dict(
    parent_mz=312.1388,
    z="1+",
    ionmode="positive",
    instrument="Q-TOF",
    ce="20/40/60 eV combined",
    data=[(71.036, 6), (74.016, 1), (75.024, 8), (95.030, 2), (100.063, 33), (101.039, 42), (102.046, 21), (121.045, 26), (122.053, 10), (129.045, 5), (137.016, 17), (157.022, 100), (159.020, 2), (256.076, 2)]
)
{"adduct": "[M+H]+", "formula": "C14H19ClFN5", "fragments": "157.022 C8H7ClF+, 137.016 C8H6Cl+, 122.053 C8H7F+, 121.045 C8H6F+, 101.039 C8H5+, 100.063 C2H6N5+, 75.024 C6H3+, 71.036 CH3N4+", "smiles": "CC(NCc1nnnn1C(C)(C)C)c1ccc(F)cc1Cl"}
